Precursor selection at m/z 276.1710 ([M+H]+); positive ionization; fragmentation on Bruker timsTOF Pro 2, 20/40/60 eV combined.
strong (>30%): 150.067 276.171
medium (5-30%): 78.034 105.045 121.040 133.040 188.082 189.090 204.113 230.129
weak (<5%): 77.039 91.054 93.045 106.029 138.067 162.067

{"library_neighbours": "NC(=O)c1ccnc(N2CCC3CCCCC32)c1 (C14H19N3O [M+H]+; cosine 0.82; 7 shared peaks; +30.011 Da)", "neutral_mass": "275.1634", "candidate_formulas": "C15H21N3O2 (+1.3 ppm), C12H22FN3O3 (-2.9 ppm), C13H26NO3P (-4.7 ppm), C14H26ClNO2 (-5.4 ppm); 8 CHNOPSFCl formulas within 10 ppm", "formula": "C15H21N3O2", "fragments": "230.129 C13H16N3O+; 150.067 C7H8N3O+; 133.040 C7H5N2O+; 121.040 C6H5N2O+; 78.034 C5H4N+", "neutral_losses": "C2H6O (ethanol) to 230.129", "smiles": "c1cc(C(N)=O)cnc1N1CCC2(CC(OCC)C2)C1", "name": "6-{2-ethoxy-6-azaspiro[3.4]octan-6-yl}pyridine-3-carboxamide"}
